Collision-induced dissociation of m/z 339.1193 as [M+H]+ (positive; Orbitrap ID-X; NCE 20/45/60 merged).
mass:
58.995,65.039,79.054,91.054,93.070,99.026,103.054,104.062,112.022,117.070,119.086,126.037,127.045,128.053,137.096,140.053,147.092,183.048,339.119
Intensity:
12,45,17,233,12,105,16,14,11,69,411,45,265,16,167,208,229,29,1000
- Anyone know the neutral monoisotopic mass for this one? 338.1123
- Formula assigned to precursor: C16H23N2O2S2+
- MS2 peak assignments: 140.053 C7H10NS+; 127.045 C6H9NS+; 126.037 C6H8NS+; 119.086 C9H11+; 117.070 C9H9+
- Composition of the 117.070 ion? C9H9+
- If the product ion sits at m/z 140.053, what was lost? C9H13NO2S
- Chemical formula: C16H22N2O2S2
- IHD? 7
- Predicted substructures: sulfonamide; benzene ring; thiazole
- SMILES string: C(CNS(=O)(=O)c1cc(C)c(C)cc1C)c1sc(C)nc1C
